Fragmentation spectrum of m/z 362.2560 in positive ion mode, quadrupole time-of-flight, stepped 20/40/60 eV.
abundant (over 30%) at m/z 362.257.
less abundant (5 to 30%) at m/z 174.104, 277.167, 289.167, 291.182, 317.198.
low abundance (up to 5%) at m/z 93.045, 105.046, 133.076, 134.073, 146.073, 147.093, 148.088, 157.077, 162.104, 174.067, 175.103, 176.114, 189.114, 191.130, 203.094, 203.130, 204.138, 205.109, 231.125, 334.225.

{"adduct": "[M+H]+", "formula": "C19H31N5O2", "smiles": "COCC1(C)CN(C(=O)c2nc(C)c(C)c(N3CCC(N(C)C)C3)n2)C1"}
